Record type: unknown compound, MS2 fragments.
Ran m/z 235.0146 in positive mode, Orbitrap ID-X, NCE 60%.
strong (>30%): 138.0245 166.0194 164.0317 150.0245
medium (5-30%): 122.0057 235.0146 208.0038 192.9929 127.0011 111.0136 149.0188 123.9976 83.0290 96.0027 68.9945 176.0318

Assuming [M+H]+, subtracting the adduct gives 235.0146 - 1.0073 = 234.0073 Da for the neutral.
Note: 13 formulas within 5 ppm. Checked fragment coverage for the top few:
C8H5F3N2OS -0.6 ppm, 96%
C7H7ClF4O2 +1.1 ppm, 51%
C5H12ClFN2OS2 +4.1 ppm, 23%
C11H4F2N2S +4.3 ppm, 22%
With C8H5F3N2OS, the peak at m/z 122.0057 becomes C6H4NS+; with C7H7ClF4O2 it stays unassigned.
The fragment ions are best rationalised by C8H5F3N2OS (delta -0.6 ppm, RDBE 6).
Formulas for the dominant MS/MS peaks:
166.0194 C7H6N2OS+, loss of CF3
150.0245 C7H6N2S+, loss of CF3O
138.0245 C6H6N2S+, loss of C2F3O
122.0057 C6H4NS+, loss of C2H2F3NO
68.9945 CF3+, loss of C7H6N2OS
Matched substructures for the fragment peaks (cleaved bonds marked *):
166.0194 *Oc1ccc2nc(N)sc2c1
150.0245 *c1ccc2nc(N)sc2c1
68.9945 *C(F)(F)F
The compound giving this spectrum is riluzole, C8H5F3N2OS, SMILES Nc1nc2ccc(OC(F)(F)F)cc2s1.
Compound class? Organoheterocyclic compounds / Benzothiazoles
